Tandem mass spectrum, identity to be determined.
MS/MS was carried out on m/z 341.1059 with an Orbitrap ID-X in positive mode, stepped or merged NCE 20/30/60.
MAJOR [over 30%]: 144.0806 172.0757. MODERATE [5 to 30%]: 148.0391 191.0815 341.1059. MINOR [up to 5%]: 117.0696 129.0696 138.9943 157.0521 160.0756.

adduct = [M+H]+
precursor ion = C19H18ClN2O2+
formula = C19H17ClN2O2
name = 3-chloro-N-[(2-hydroxy-7-methyl-3-quinolinyl)methyl]-N-methylbenzamide
smiles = Cc1ccc2cc(CN(C)C(=O)c3cccc(Cl)c3)c(=O)[nH]c2c1
